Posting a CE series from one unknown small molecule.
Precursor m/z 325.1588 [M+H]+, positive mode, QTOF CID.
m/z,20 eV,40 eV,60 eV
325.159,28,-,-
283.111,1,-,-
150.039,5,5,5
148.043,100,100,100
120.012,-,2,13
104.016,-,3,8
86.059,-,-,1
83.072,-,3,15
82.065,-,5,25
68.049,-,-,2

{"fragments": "148.043 C5H10NO2S+, 120.012 C3H6NO2S+, 83.072 C5H9N+, 82.065 C5H8N+", "formula": "C16H24N2O3S", "smiles": "Cc1cccc(C(C)C)c1NC(=O)CN1CCS(=O)(=O)CC1"}
